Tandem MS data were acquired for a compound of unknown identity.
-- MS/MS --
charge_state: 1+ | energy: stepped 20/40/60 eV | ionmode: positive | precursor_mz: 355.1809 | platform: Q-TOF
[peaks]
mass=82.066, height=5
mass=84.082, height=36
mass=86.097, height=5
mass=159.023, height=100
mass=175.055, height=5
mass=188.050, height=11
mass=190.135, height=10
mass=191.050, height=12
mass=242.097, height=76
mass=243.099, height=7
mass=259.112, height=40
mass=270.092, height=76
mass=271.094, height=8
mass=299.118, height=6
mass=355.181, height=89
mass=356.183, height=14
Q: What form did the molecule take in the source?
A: [M+H]+
Q: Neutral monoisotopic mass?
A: 354.1726
Q: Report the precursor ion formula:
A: C16H27N4O3S+
Q: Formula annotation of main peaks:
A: 270.092 C11H16N3O3S+; 259.112 C11H19N2O3S+; 242.097 C10H16N3O2S+
Q: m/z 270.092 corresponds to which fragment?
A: C11H16N3O3S+
Q: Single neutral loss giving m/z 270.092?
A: C5H11N
Q: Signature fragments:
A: 84.082 = tetrahydropyridinium (piperidine type)
Q: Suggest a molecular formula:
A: C16H26N4O3S
Q: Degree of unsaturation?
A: 6
Q: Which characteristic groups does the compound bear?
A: amide; sulfonamide; piperidine; pyrazole
Q: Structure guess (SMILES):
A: C1CC(C(=O)N2CCC2CC)CN(S(=O)(=O)c2c(C)n[nH]c2C)C1
